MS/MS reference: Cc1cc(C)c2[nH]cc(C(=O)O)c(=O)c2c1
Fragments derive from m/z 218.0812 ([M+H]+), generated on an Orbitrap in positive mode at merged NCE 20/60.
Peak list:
**dominant (over 30%)** 144.0808 [C10H10N+] 218.0810 [C12H12NO3+]
**intermediate (5 to 30%)** 115.0542 117.0699 143.0730 [C10H9N+] 156.0808 [C11H10N+] 172.0758 [C11H10NO+] 200.0705 [C12H10NO2+]
**minor (up to 5%)** 91.0542 117.0574 129.0573 [C9H7N+]
